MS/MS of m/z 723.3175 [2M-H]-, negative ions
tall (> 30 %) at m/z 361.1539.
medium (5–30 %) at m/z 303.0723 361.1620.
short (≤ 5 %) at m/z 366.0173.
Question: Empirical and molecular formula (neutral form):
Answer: C22H22N2O3
Question: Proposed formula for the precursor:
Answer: C44H43N4O6-
Question: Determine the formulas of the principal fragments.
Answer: 361.1539 C22H21N2O3-
Question: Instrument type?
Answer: Bruker timsTOF Pro 2
Question: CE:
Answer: 40 eV
Question: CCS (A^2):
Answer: 257.1
